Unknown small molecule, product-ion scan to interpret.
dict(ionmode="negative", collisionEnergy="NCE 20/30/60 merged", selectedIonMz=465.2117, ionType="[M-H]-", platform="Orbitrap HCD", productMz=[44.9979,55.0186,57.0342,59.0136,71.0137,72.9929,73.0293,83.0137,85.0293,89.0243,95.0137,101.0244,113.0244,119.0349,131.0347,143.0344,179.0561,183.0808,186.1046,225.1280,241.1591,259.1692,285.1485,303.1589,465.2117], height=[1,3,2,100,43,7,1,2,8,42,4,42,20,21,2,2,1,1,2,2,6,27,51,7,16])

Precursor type [M-H]-; M(neutral) = 465.2117 + 1.0073 = 466.2190 Da.
Mass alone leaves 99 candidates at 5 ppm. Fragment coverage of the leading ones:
C25H35FO5S +0.1 ppm, 100%
C17H31FN6O8 +0.5 ppm, 98%
C15H33F3N6O5S +1.0 ppm, 99%
C24H34O9 -2.8 ppm, 100%
Result: C24H34O9 (-2.8 ppm, RDBE 8). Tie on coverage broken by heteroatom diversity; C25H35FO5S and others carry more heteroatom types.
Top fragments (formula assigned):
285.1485 C18H21O3-, loss of a hexose (C6H12O6)
259.1692 C17H23O2-, loss of C7H10O7
119.0349 C4H7O4-, loss of C20H26O5
101.0244 C4H5O3-, loss of C20H28O6
89.0243 C3H5O3-, loss of C21H28O6
71.0137 C3H3O2-, loss of C21H30O7
59.0136 C2H3O2-, loss of C22H30O7; acetate or sugar cross-ring ion
Class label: Organic oxygen compounds > Organooxygen compounds > Carbohydrates and carbohydrate conjugates
In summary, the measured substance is CC(C)=CCc1cc(OC2OC(CO)C(O)C(O)C2O)cc(CC=C(C)C)c1C(O)C(=O)O, of composition C24H34O9.
